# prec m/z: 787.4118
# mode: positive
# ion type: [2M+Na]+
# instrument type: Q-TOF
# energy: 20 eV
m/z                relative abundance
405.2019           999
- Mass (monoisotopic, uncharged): 382.2117
- Which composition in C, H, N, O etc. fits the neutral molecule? C20H26N6O2
- Major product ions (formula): 405.2019 C20H26N6NaO2+
